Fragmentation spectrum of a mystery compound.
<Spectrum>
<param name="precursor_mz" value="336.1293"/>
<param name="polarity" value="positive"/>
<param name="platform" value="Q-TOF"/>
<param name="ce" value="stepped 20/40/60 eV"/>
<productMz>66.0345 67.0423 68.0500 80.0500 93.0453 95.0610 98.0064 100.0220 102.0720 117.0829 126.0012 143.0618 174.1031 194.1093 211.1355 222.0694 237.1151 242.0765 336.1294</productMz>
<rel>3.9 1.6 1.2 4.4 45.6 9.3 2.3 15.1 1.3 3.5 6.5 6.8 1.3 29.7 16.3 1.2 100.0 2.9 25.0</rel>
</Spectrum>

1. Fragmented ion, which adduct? [M+H]+
2. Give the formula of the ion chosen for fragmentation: C15H19FN5OS+
3. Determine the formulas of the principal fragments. 237.1151 C11H14FN4O+, 211.1355 C10H16FN4+, 194.1093 C10H13FN3+, 143.0618 C6H8FN2O+, 126.0012 C5H4NOS+, 117.0829 C5H10FN2+, 100.0220 C4H6NS+, 80.0500 C5H6N+
4. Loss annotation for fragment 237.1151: C4H5NS
5. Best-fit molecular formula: C15H18FN5OS
6. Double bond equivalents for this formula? 9
7. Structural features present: tertiary amine, urea, pyrrolidine, thiophene, pyrimidine
8. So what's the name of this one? 3-{[(2S,4S)-4-fluoro-1-[(pyrimidin-5-yl)methyl]pyrrolidin-2-yl]methyl}-1-(thiophen-3-yl)urea
9. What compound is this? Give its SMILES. O=C(NCC1CC(F)CN1Cc1cncnc1)Nc1ccsc1
